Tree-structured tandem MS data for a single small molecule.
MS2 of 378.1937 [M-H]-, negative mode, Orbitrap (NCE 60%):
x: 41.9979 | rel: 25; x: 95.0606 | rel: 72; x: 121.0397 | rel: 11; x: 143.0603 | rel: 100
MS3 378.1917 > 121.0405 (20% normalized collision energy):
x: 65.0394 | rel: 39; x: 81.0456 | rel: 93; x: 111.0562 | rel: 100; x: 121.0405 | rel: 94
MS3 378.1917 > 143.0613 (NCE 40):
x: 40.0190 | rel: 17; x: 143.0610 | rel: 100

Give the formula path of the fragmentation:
C21H24N5O2- -(C15H19N3O)-> C6H5N2O-
C21H24N5O2- -(C12H17N3O2)-> C9H7N2-
{"formula": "C21H25N5O2", "smiles": "Cc1cc(CC(=O)NC2CC(Cn3ccnc3-c3ccccc3)CC2O)n[nH]1"}
